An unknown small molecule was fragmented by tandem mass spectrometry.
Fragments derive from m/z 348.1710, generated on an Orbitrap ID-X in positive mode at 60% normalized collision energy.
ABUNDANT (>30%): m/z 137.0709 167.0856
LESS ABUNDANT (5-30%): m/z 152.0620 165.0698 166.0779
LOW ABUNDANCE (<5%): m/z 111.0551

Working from [M+H]+: M = 348.1710 - 1.0073 = 347.1637 Da.
Within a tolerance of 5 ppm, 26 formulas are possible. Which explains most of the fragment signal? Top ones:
C12H23FN7O2P +0.7 ppm, 100%
C21H21N3O2 +1.0 ppm, 100%
C11H19F2N9O2 +2.1 ppm, 100%
C18H22FN3O3 -2.3 ppm, 100%
Tied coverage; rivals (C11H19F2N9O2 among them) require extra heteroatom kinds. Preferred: C21H21N3O2, +1.0 ppm, RDBE 13.
Assigned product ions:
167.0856 C13H11+, loss of C8H11N3O2
166.0779 C13H10+, loss of C8H12N3O2
165.0698 C13H9+, loss of C8H13N3O2
137.0709 C7H9N2O+, loss of C14H13NO
111.0551 C5H7N2O+, loss of C16H15NO
Assigned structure Cc1ccc(=O)n(C(C)C(=O)NC(c2ccccc2)c2ccccc2)n1; molecular formula C21H21N3O2.
